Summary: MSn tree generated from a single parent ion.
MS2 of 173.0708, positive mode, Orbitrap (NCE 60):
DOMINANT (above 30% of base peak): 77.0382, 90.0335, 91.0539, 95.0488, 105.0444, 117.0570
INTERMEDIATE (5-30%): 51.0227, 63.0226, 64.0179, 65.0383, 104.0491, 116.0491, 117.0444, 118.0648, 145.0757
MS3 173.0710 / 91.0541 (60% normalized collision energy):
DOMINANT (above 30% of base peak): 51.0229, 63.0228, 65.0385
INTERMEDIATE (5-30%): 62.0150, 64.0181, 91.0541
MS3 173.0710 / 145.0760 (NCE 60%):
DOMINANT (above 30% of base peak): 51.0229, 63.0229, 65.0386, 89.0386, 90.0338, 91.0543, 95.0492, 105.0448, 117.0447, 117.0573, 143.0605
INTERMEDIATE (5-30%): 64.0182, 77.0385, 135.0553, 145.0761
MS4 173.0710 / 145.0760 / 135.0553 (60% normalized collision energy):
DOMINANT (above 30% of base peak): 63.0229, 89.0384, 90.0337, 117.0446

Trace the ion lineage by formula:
C10H9N2O+, minus CO gives C9H9N2+
Give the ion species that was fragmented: [M+H-H2O]+. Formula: C10H10N2O2. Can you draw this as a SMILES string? Cc1cc(C)n2ccc(C(=O)O)c2n1. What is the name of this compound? 2,4-dimethylpyrrolo[1,2-a]pyrimidine-8-carboxylic acid.
